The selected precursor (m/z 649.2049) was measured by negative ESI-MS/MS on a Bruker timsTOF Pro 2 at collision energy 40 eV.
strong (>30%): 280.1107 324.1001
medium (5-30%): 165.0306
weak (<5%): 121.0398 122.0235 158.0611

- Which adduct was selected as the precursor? [2M-H]-
- Neutral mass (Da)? 325.1063
- Predicted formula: C17H15N3O4
- Assign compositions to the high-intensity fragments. 324.1001 C17H14N3O4-, 280.1107 C16H14N3O2-, 165.0306 C7H5N2O3-, 158.0611 C10H8NO-
- Enter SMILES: CC(NC(=O)c1ccc(C(=O)O)nc1)c1ccc2c(c1)CC(=O)N2
